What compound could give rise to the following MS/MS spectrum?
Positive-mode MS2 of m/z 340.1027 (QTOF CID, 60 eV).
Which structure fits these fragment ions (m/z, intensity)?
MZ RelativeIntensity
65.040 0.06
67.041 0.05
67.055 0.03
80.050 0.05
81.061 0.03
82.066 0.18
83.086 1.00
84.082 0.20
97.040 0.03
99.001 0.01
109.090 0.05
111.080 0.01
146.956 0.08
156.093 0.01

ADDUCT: [M+H]+
FORMULA: C15H22BrN3O
SMILES: C=CC(C)(CC)C(=O)N1CCC(n2cc(Br)cn2)CC1
